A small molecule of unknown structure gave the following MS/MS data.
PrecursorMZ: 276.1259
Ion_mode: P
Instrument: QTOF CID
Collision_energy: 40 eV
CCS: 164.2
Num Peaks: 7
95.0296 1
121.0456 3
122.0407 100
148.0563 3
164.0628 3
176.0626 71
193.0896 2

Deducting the [M+H]+ adduct from the precursor gives 276.1259 - 1.0073 = 275.1186 Da.
Elemental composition C13H14FN5O (+1.4 ppm, RDBE 9), picked from 19 formulas within 10 ppm.
Diagnostic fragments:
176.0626 C9H7FN3+, loss of C4H8N2O
164.0628 C8H7FN3+, loss of C5H8N2O
Possible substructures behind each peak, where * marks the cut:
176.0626 *Cc1nc(-c2ccc(F)cc2)n[nH]1
164.0628 *c1nc(-c2ccc(F)cc2)n[nH]1
Hence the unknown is O=C(NCc1nc(-c2ccc(F)cc2)n[nH]1)NC1CC1, corresponding to C13H14FN5O.
